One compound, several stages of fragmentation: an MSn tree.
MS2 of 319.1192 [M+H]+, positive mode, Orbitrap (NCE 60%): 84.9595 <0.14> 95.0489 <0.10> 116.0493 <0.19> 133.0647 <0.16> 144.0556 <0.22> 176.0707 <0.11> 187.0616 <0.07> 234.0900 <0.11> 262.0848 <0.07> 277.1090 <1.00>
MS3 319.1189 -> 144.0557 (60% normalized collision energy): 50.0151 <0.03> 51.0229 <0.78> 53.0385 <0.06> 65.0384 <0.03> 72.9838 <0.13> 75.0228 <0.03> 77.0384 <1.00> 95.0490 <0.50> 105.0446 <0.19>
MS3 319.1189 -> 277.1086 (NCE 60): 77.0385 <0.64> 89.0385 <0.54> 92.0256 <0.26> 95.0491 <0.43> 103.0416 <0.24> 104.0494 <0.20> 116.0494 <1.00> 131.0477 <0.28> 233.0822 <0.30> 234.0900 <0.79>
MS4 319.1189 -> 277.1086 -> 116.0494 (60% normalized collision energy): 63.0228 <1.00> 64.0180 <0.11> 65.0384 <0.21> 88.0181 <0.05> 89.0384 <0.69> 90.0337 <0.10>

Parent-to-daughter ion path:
C18H15N4O2+ -(C2H2O)-> C16H13N4O+
FORMULA	C18H14N4O2
SMILES	COc1cccc(-c2cc(=O)n3[nH]c(-c4ccccc4)nc3n2)c1
